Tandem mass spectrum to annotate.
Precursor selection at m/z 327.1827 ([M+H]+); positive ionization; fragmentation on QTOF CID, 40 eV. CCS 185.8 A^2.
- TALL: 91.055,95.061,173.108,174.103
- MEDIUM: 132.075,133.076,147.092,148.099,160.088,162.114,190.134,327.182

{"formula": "C18H22N4O2", "rdbe": "10", "smiles": "CCCc1cc(C(=O)N2C3C=C(c4ccnn4C)CC2CC3)no1"}
